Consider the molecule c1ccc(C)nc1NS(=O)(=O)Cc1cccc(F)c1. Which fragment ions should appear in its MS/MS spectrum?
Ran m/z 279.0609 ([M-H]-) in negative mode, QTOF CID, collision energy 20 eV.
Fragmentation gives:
**0-5%** 95.031 [C6H4F-], 215.097
**5-30%** 91.030 [C5H3N2-]
**30-100%** 106.054 [C6H6N2-], 170.015 [C6H6N2O2S-], 279.061 [C13H12FN2O2S-]
CCS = 160.6
